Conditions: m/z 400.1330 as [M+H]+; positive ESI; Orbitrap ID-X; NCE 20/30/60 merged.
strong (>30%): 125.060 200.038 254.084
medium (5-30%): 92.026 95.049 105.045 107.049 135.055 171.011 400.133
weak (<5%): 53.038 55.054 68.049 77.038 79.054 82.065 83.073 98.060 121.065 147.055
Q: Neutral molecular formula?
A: C20H21N3O4S
Q: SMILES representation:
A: COc1cccc(S(=O)(=O)N2CCCC(n3cnc4ccccc4c3=O)C2)c1
